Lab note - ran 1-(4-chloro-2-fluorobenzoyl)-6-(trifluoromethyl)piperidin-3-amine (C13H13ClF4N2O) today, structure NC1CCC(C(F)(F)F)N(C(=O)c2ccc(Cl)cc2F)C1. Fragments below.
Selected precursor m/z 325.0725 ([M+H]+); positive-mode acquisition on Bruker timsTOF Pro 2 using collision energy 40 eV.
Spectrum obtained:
|idx|m/z|int [%]|
|:-:|:-:|:-:|
|1|128.991|8|
|2|152.069|4|
|3|156.986|100|
Collision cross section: 168.1
